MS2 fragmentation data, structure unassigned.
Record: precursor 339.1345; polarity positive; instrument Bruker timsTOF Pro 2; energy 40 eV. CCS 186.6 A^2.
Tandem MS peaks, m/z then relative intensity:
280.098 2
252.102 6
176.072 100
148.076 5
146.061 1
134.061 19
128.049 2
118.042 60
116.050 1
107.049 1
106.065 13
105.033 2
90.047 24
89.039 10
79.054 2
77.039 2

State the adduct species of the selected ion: [M+H]+
Exact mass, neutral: 338.1267
Precursor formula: C19H19N2O4+
Annotate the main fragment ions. 176.072 C10H10NO2+; 134.061 C8H8NO+; 118.042 C8H6O+; 106.065 C7H8N+; 90.047 C7H6+
Loss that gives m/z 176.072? C9H9NO2
Determine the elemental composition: C19H18N2O4
rdbe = 12
Anyone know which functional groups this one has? carboxylic acid; amide; benzene ring
Structure, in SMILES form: CC(=O)NCc1ccc(C(=O)N2CCc3cc(C(=O)O)ccc32)cc1
